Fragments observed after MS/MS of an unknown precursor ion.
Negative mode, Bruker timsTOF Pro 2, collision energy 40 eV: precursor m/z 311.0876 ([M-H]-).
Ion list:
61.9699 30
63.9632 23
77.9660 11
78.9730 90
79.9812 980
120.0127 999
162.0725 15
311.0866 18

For [M-H]- the neutral molecule weighs 311.0876 + 1.0073 = 312.0949.
We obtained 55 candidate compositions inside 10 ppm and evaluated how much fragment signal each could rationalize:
C14H17FN2O3S +1.6 ppm, 100%
C8H18FN6O2PS +4.9 ppm, 100%
C17H16N2O2S +5.2 ppm, 100%
C14H20N2O2S2 -5.6 ppm, 100%
C9H17F5N2O2S +5.7 ppm, 100%
No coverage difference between C14H17FN2O3S and C17H16N2O2S was observed; formula = C14H17FN2O3S (+1.6 ppm, RDBE 7).
Identify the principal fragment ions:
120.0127 C3H6NO2S-, loss of C11H10FNO
79.9812 H2NO2S-, loss of C14H14FNO
78.9730 HNO2S-, loss of C14H15FNO
61.9699 NOS-, loss of C14H16FNO2
Observed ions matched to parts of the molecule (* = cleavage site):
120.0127 *C1(S(N)(=O)=O)CC1
79.9812 *S(N)(=O)=O
78.9730 *S(N)(=O)=O
Conclusion: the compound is Cc1cc(F)cc2c1CN(C(=O)C1(S(N)(=O)=O)CC1)CC2, formula C14H17FN2O3S.
